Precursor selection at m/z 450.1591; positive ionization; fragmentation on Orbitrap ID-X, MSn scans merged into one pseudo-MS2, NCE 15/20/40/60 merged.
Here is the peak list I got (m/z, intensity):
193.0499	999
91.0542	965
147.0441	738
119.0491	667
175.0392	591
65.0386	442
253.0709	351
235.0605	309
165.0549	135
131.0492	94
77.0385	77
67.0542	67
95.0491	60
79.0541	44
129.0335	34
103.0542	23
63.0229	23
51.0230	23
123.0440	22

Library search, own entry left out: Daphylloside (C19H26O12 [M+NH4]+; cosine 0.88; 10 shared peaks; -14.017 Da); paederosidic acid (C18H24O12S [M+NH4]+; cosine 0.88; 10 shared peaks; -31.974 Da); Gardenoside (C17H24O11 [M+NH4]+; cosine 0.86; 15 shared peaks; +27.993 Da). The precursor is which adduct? [M+NH4]+. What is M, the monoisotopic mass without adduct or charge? 432.1268. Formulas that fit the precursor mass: C15H27ClF5O4P (-0.7 ppm), C15H24N6O5S2 (+0.7 ppm), C22H24O7S (+2.3 ppm), C18H24O12 (-3.5 ppm), C28H17FN2O2 (-4.9 ppm); 123 CHNOPSFCl formulas within 5 ppm. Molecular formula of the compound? C18H24O12. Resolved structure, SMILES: CC(=O)OCC1=CC(O)C2C(C(=O)O)=COC(OC3OC(CO)C(O)C(O)C3O)C12. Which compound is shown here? Asperulosidic acid.
